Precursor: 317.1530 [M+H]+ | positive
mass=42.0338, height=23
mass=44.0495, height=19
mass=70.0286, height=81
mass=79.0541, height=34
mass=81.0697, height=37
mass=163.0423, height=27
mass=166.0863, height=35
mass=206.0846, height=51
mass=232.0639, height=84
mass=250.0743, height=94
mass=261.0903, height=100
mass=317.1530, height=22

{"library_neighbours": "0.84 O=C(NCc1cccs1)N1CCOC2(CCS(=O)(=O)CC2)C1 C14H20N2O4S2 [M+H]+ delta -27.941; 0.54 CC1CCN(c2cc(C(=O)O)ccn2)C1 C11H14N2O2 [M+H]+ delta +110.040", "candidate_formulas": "C14H24N2O4S (+0.1 ppm), C13H26ClFO5 (+1.4 ppm), C7H19ClF2N10 (+2.1 ppm), C13H22FN4O2P (-2.3 ppm); 22 CHNOPSFCl formulas within 5 ppm", "formula": "C14H24N2O4S", "smiles": "CC(C)=CCNC(=O)N1CCOC2(CCS(=O)(=O)CC2)C1", "instrument": "Orbitrap ID-X, MSn scans merged into one pseudo-MS2", "collision_energy": "NCE 20/30/40/60 merged"}
